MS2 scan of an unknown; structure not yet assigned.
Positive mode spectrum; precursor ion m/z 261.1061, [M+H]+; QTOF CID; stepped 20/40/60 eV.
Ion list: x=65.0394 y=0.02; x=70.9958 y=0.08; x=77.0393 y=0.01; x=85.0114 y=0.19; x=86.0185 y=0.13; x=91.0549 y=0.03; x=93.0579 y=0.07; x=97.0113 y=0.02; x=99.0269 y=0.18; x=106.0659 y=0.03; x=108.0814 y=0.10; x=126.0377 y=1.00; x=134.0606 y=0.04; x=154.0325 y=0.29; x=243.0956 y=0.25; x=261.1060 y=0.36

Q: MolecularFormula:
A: C14H16N2OS
Q: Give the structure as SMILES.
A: CCc1csc(CC(=O)Nc2ccc(C)cc2)n1
